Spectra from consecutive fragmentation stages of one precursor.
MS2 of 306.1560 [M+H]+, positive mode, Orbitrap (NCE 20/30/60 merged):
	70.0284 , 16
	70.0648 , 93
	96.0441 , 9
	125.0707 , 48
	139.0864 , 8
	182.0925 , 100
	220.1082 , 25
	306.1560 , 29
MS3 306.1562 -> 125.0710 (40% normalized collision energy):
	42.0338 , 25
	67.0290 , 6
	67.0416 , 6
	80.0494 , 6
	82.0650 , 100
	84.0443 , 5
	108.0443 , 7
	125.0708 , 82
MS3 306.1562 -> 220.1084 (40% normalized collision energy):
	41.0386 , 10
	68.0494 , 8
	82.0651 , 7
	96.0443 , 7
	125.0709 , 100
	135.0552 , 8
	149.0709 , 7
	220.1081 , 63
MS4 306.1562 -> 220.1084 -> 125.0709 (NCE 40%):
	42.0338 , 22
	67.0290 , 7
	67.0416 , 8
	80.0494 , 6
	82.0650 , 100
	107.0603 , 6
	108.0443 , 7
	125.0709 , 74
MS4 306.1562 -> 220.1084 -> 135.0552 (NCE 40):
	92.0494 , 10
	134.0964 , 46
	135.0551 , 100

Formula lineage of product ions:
C14H20N5O3+ -(C8H11N3O2)-> C6H9N2O+
C14H20N5O3+ -(C3H6N2O)-> C11H14N3O2+ -(C5H5NO)-> C6H9N2O+
C14H20N5O3+ -(C3H6N2O)-> C11H14N3O2+ -(C4H7NO)-> C7H7N2O+
- Anyone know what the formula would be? C14H19N5O3
- Structural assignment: Cc1cc(C)nc(OC2CCN(C(=O)N3CCNC3=O)C2)n1
